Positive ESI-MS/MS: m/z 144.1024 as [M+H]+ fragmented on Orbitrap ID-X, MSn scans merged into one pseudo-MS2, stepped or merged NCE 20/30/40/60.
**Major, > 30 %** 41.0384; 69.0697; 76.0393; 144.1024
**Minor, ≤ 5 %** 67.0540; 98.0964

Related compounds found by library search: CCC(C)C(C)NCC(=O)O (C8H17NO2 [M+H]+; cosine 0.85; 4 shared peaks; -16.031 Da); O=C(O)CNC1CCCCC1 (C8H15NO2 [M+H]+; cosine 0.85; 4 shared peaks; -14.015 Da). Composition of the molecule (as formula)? C7H13NO2. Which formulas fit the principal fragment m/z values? 76.0393 C2H6NO2+; 69.0697 C5H9+; 41.0384 C3H5+. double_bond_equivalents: 2. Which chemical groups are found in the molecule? carboxylic acid, secondary amine. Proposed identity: 2-(cyclopentylamino)acetic acid. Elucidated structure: O=C(O)CNC1CCCC1.
